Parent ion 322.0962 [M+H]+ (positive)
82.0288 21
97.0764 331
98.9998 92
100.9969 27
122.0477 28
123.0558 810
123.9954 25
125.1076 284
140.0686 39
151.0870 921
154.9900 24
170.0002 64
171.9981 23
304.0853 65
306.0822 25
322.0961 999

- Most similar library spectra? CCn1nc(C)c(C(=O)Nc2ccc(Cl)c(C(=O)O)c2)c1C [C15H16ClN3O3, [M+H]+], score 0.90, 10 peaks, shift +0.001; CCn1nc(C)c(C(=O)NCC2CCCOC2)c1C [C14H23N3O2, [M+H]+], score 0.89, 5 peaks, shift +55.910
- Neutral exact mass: 321.0880
- MolecularFormula: C15H16ClN3O3
- Notes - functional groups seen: carboxylic acid; amide; benzene ring; pyrazole; aryl chloride
- Structure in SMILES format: CCn1nc(C)c(C(=O)Nc2cc(Cl)cc(C(=O)O)c2)c1C
- Which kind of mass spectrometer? Bruker timsTOF Pro 2
- CE: stepped 20/40/60 eV
- CCS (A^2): 175.7
